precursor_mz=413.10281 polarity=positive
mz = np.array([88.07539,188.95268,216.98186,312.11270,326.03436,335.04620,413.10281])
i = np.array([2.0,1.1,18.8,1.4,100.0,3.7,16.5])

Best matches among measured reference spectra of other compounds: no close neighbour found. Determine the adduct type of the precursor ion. [M+H]+. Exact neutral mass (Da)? 412.0957. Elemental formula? C19H22Cl2N2O4. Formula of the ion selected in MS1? C19H23Cl2N2O4+. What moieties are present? amide; tertiary amine; benzene ring; morpholine; furan; aryl chloride. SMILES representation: O1CCN(C(CNC(=O)c2cc(Cl)c(OCC)c(Cl)c2)c2ccco2)CC1. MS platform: Orbitrap ID-X. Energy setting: 15% (normalized).
